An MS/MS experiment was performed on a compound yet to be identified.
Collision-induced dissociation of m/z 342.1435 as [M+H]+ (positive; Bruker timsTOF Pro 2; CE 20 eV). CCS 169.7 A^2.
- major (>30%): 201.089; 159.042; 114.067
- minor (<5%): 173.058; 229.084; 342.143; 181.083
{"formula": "C16H18F3N3O2", "smiles": "c1cc(C(F)(F)F)ccc1CC(CC)C(=O)NC(C)c1ncon1"}
